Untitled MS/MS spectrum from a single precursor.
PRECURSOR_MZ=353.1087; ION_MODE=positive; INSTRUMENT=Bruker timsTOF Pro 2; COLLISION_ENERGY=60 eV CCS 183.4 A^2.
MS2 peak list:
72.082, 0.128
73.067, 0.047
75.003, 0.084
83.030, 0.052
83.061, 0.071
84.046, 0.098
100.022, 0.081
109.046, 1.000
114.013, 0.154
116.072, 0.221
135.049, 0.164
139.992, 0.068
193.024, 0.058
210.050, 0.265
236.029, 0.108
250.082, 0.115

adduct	[M+H]+
neutral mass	352.1005
precursor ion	C15H18FN4O3S+
fragments	250.082 C12H13FN3S+; 210.050 C9H9FN3S+; 116.072 C5H10NO2+; 109.046 C7H6F+; 72.082 C4H10N+
diagnostic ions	109.046 = fluorobenzyl
formula	C15H17FN4O3S
rdbe	9
groups	amide; methoxy; carbamate; benzene ring; aryl fluoride
smiles	COC(=O)NC(C)(C)C(=O)Nc1nnc(Cc2cccc(F)c2)s1
